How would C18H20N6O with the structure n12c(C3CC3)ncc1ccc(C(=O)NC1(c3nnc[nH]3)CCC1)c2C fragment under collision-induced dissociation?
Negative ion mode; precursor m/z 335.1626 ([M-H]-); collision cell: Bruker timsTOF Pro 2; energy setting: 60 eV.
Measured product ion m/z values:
{68.0257, 22}
{92.0262, 26}
{93.0200, 12}
{109.0521, 82}
{120.0565, 100}
{137.0821, 11}
{170.0839, 99}
{171.0919, 42}
Collision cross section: 187.9
